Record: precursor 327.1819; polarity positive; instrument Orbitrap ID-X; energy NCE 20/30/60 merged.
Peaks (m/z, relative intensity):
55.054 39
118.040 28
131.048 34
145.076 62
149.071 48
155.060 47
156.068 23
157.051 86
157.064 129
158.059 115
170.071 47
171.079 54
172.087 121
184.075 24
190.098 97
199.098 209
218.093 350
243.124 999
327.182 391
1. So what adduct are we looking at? [M+H]+
2. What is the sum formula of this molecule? C18H22N4O2
3. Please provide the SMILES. O=C(c1ccnc2nc(CC3CC3)[nH]c12)N1CCOCC12CCC2
